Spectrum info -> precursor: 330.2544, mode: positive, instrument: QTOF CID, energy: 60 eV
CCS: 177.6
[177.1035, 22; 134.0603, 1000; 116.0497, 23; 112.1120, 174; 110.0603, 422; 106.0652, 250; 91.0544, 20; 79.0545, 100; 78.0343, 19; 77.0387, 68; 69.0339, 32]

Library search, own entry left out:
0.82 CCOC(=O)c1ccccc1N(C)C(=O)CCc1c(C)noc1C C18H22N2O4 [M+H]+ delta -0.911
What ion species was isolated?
[M+H]+
Candidate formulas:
C20H31N3O (+1.2 ppm), C17H32FN3O2 (-2.2 ppm), C10H29F2N9O (+2.5 ppm), C19H36ClNO (-4.3 ppm); 8 CHNOPSFCl formulas within 10 ppm
Chemical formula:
C20H31N3O
Top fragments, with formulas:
134.0603 C8H8NO+, 112.1120 C7H14N+, 106.0652 C7H8N+, 79.0545 C6H7+, 77.0387 C6H5+
Identify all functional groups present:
amide, tertiary amine, benzene ring, piperidine
Propose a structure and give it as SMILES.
NC(=O)c1cccc(CN2CCCC(CN3CCCCCC3)C2)c1
